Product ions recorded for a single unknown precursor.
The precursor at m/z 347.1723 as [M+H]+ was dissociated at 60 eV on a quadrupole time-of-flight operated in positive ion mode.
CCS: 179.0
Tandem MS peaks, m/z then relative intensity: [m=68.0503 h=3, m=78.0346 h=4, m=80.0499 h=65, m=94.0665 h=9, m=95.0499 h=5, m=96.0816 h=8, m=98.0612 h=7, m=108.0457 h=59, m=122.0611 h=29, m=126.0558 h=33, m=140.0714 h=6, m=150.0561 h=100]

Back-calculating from [M+H]+, 347.1723 - 1.0073 yields a neutral mass of 346.1650 Da.
Of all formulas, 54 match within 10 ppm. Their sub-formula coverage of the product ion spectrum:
C14H23FN4O5 -0.6 ppm, 100%
C10H22N10O2S +0.7 ppm, 100%
C17H22N4O4 +2.7 ppm, 100%
Fragment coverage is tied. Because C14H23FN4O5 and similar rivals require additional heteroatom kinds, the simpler C17H22N4O4 is chosen (+2.7 ppm; RDBE 9).
Working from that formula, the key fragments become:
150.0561 C8H8NO2+, loss of C9H15N3O2
126.0558 C6H8NO2+, loss of C11H15N3O2
122.0611 C7H8NO+, loss of C10H15N3O3
108.0457 C6H6NO+, loss of C11H17N3O3
80.0499 C5H6N+, loss of C12H17N3O4
Hence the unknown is CNC(=O)C1CC(=O)N(C2CN(C(=O)c3nc(C4CC4)oc3C)C2)C1, corresponding to C17H22N4O4.
